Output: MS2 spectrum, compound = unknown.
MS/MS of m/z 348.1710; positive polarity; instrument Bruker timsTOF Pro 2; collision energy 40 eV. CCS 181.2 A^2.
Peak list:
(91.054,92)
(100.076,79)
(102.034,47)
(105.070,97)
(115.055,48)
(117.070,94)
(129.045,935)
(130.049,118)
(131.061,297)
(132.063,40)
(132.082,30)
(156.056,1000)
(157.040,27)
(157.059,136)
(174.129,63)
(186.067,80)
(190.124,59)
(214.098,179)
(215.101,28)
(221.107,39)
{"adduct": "[M+H]+", "neutral_mass": "347.1634", "precursor_ion": "C21H22N3O2+", "fragments": "214.098 C12H12N3O+, 156.056 C9H6N3+, 131.061 C8H7N2+, 129.045 C8H5N2+, 105.070 C8H9+", "diagnostic_ions": "100.076 = methylene-morpholinium; 91.054 = benzyl/tropylium", "formula": "C21H21N3O2", "rdbe": "13", "groups": "amide; benzene ring; morpholine", "smiles": "c1nc2ccccc2nc1C(=O)N1C(C)COC(c2ccccc2)C1C"}
